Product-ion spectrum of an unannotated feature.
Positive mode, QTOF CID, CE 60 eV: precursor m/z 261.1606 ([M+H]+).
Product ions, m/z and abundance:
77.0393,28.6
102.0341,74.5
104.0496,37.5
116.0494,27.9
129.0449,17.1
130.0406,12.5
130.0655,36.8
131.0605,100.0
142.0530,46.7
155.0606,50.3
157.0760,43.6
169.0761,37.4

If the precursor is [M+H]+, then M = 261.1606 - 1.0073 = 260.1533 Da.
Candidates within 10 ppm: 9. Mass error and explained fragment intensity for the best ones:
C15H20N2O2 +3.3 ppm, 83%
C10H20F4N2O +8.3 ppm, 8%
C8H17FN8O +9.2 ppm, 47%
Highest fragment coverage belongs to C15H20N2O2, which deviates by +3.3 ppm and has RDBE 7.
Can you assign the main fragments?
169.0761 C11H9N2+, loss of C4H12O2
157.0760 C10H9N2+, loss of C5H12O2
155.0606 C10H7N2+, loss of C5H14O2
142.0530 C9H6N2+, loss of C6H15O2
131.0605 C8H7N2+, loss of C7H14O2
104.0496 C7H6N+, loss of C8H15NO2
102.0341 C7H4N+, loss of C8H17NO2
So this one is 4-[6-(methoxymethyl)-2,2-dimethylmorpholin-4-yl]benzonitrile, C15H20N2O2, with SMILES C1C(COC)OC(C)(C)CN1c1ccc(C#N)cc1.
No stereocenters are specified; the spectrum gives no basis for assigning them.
